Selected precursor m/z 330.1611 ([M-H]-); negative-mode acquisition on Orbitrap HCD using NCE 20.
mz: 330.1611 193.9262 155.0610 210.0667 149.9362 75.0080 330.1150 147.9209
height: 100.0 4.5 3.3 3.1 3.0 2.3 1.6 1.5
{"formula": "C21H21N3O", "fragments": "210.0667 C12H8N3O-; 155.0610 C10H7N2-", "smiles": "CCCc1ccc(C(=O)NCc2cccnc2-c2ccncc2)cc1"}
